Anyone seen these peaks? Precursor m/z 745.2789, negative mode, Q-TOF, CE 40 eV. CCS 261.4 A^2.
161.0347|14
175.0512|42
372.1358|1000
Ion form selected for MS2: [2M-H]-. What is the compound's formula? C22H19N3O3. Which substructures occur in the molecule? amide; benzene ring; pyrimidine. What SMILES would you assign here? CC(NC(=O)Cn1c(=O)[nH]c(=O)c2ccccc21)c1ccc2ccccc2c1. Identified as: 2-(2,4-dioxo-1,2,3,4-tetrahydroquinazolin-1-yl)-N-[1-(naphthalen-2-yl)ethyl]acetamide.
